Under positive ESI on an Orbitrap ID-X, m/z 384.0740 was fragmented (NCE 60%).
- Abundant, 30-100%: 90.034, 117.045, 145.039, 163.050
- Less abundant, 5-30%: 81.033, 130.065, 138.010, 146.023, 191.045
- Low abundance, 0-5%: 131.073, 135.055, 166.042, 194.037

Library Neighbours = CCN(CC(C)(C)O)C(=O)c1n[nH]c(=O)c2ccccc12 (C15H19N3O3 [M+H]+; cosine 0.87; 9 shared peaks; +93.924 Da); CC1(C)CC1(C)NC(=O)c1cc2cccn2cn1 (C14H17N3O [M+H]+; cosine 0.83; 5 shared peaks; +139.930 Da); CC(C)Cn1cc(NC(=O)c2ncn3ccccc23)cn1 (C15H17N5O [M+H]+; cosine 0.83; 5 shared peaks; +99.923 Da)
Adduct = [M+H]+
Formula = C19H14ClN3O4
Smiles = O=C(OC1CCN(c2ccccc2Cl)C1=O)c1n[nH]c(=O)c2ccccc12
